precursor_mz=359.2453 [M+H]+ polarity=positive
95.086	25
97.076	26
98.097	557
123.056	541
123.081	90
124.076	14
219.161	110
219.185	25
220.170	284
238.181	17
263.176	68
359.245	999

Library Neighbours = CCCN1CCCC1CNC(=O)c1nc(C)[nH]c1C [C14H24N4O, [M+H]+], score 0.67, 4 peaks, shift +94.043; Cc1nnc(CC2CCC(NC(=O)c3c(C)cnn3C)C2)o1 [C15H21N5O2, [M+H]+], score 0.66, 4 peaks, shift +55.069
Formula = C20H30N4O2
Groups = amide; piperidine; pyrazole
Name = N-[1-(1-cyclobutylcyclopropanecarbonyl)-3-methylpiperidin-3-yl]-1,3-dimethyl-1H-pyrazole-4-carboxamide
Smiles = Cc1nn(C)cc1C(=O)NC1(C)CCCN(C(=O)C2(C3CCC3)CC2)C1
Instrument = Bruker timsTOF Pro 2
Collision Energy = 20 eV
Ccs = 186.2
